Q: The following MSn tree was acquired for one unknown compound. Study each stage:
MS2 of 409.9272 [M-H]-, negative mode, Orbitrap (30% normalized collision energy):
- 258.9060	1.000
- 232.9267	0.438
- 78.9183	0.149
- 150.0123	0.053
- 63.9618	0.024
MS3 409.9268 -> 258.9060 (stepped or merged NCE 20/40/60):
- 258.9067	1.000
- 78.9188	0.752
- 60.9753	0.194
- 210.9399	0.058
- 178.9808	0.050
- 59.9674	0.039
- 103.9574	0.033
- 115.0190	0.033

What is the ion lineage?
C14H9BrN3O3S2- -(C6H5N3S)-> C8H4BrO3S-
Elemental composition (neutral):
C14H10BrN3O3S2
Structure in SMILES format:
O=C(CS(=O)(=O)c1ccc(Br)cc1)Nc1cccc2nsnc12
